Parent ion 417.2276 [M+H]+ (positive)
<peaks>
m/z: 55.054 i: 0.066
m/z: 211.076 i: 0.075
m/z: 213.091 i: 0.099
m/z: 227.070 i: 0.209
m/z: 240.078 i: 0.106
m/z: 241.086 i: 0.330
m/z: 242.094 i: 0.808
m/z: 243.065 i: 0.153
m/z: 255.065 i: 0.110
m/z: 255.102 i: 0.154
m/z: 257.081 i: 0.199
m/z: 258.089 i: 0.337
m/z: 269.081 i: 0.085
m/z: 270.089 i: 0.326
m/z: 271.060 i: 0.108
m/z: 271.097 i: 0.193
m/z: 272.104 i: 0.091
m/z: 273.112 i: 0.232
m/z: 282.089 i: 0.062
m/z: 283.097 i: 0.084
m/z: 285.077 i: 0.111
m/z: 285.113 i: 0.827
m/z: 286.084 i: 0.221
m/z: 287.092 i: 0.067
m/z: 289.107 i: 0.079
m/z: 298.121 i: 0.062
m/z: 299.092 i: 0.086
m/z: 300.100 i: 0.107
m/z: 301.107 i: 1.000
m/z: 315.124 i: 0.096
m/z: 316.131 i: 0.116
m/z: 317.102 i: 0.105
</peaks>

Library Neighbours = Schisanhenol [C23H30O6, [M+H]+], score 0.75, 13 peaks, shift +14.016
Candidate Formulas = C20H29ClN8 (-0.1 ppm), C24H32O6 (+1.0 ppm), C16H30FN8O2P (-2.4 ppm), C17H35ClF2N4OS (+3.6 ppm), C18H34F2O8 (-4.4 ppm); 51 CHNOPSFCl formulas within 5 ppm
Formula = C24H32O6
Fragments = 316.131 C18H20O5+; 301.107 C17H17O5+; 286.084 C16H14O5+; 285.113 C17H17O4+; 273.112 C16H17O4+; 271.097 C16H15O4+; 270.089 C16H14O4+; 255.102 C16H15O3+
Class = Phenylpropanoids and polyketides > Tannins > Hydrolyzable tannins
Smiles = COc1cc2c(c(OC)c1OC)-c1c(cc(OC)c(OC)c1OC)CC(C)C(C)C2
Name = schisandrin A
Main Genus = Schisandra
Instrument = Orbitrap ID-X
Collision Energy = NCE 60%
